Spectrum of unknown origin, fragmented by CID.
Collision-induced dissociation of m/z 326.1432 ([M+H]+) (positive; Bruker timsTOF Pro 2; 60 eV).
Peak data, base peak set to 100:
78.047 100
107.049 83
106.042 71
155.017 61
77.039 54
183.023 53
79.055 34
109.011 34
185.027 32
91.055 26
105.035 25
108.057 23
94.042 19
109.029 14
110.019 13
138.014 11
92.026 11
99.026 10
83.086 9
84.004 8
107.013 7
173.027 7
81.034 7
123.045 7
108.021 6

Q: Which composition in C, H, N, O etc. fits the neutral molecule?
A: C16H23NO4S
Q: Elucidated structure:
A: C1CCCC(N(C)C(=O)COc2ccc(S(C)(=O)=O)cc2)C1
Q: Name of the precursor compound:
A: N-cyclohexyl-2-(4-methanesulfonylphenoxy)-N-methylacetamide
